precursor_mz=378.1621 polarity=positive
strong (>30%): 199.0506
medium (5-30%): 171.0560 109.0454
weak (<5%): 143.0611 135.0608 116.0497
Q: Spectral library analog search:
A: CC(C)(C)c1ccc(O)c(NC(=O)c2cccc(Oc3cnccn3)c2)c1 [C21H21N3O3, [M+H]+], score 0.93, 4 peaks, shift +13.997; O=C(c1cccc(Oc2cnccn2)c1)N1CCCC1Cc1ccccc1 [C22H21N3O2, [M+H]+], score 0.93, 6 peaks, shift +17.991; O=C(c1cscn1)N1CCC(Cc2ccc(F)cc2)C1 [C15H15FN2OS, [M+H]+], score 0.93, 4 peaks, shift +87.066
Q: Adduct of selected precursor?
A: [M+H]+
Q: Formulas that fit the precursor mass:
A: C22H20FN3O2 (+2.3 ppm), C17H26F2NO4P (-5.1 ppm), C17H20F5N3O (+5.8 ppm), C13H24ClN7O4 (-8.0 ppm), C14H27F4N3S2 (-9.1 ppm); 95 CHNOPSFCl formulas within 10 ppm
Q: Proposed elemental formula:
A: C22H20FN3O2
Q: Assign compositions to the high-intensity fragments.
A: 199.0506 C11H7N2O2+, 109.0454 C7H6F+
Q: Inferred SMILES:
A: O=C(c1cccc(Oc2cnccn2)c1)N1CCCC1Cc1cccc(F)c1
Q: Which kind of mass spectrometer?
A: Bruker timsTOF Pro 2
Q: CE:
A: 40 eV
Q: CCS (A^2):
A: 188.1
